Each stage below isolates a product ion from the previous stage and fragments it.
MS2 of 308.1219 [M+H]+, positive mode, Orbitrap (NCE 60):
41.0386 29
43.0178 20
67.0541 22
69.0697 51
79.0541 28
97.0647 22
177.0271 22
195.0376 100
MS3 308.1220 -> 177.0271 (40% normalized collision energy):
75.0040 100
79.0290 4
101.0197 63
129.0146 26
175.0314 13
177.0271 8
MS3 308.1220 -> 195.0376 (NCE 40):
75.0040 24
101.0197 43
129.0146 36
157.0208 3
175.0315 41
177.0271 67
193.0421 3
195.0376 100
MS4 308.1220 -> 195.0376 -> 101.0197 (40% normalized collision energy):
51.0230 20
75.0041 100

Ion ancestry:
C12H17F3N3O3+ -(C6H13NO2)-> C6H4F3N2O+
{"formula": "C12H16F3N3O3", "smiles": "Cc1c(C(=O)NC2(CCO)CCOC2)n[nH]c1C(F)(F)F"}
